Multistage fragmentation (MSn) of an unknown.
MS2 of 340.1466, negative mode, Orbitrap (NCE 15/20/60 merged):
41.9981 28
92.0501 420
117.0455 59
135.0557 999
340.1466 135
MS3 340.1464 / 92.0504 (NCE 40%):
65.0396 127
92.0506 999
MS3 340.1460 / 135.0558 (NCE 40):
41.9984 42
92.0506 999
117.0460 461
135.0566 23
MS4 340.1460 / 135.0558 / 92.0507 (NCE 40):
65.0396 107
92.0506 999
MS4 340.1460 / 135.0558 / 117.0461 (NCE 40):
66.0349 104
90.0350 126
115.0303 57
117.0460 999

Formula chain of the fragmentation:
C19H19FN3O2-, minus C13H13FN2O2 gives C6H6N-
C19H19FN3O2-, minus C12H12FNO gives C7H7N2O-, minus CHNO gives C6H6N-
C19H19FN3O2-, minus C12H12FNO gives C7H7N2O-, minus H2O gives C7H5N2-
- PRECURSOR_TYPE: [M-H]-
- Suggest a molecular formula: C19H20FN3O2
- Enter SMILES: NC(=O)c1ccc(NC(=O)N2CCCC2Cc2ccc(F)cc2)cc1
